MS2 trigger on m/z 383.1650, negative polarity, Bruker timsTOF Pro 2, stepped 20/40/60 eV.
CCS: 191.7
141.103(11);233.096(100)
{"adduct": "[M+HCOO]-", "neutral_mass": "338.1664", "formula": "C17H26N2O3S", "groups": "sulfone; urea; benzene ring; piperidine", "smiles": "CC1CCN(C(=O)NCCS(=O)(=O)CCc2ccccc2)CC1"}
